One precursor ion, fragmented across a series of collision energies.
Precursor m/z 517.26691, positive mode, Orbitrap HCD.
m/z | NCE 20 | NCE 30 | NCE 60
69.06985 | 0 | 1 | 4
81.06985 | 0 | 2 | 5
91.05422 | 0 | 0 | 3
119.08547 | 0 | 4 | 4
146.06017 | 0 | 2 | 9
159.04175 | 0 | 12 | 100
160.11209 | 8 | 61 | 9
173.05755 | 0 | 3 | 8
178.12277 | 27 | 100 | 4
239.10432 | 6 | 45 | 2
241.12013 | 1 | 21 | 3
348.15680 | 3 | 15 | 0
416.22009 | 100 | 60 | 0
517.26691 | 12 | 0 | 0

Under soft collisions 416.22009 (C25H29F3NO+) leads; under hard collisions 159.04175 (C8H6F3+) leads.
Precursor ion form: [M+H]+
Exercise: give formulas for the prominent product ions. 416.22009 C25H29F3NO+; 348.15680 C20H21F3NO+; 241.12013 C14H16F3+; 239.10432 C14H14F3+; 178.12277 C11H16NO+; 160.11209 C11H14N+; 159.04175 C8H6F3+
Which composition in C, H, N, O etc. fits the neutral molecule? C29H35F3N2O3
State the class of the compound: Benzenoids > Benzene and substituted derivatives > Trifluoromethylbenzenes
Compound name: Siponimod
Connectivity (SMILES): CCc1cc(C(C)=NOCc2ccc(C3CCCCC3)c(C(F)(F)F)c2)ccc1CN1CC(C(=O)O)C1
